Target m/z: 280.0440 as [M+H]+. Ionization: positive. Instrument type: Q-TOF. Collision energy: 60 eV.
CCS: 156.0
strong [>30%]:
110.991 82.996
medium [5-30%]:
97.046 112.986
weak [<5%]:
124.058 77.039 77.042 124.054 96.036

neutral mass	279.0365
precursor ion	C13H11FNO3S+
fragments	97.046 C6H6F+; 82.996 C4H3S+
formula	C13H10FNO3S
rdbe	9
groups	carboxylic acid, amide, benzene ring, thiophene, aryl fluoride
smiles	O=C(NC(C(=O)O)c1ccccc1F)c1ccsc1
